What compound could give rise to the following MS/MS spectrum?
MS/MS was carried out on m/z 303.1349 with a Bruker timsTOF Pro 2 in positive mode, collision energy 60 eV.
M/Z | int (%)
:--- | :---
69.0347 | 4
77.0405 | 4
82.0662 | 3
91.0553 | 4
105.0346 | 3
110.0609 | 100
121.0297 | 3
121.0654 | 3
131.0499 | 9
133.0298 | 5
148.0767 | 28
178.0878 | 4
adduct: [M+H]+
formula: C16H18N2O4
groups: carboxylic acid; tertiary amine; benzene ring
smiles: Cc1nc(CN2CCOc3ccccc3C2C(=O)O)oc1C
name: 4-[(4,5-dimethyl-1,3-oxazol-2-yl)methyl]-2,3,4,5-tetrahydro-1,4-benzoxazepine-5-carboxylic acid
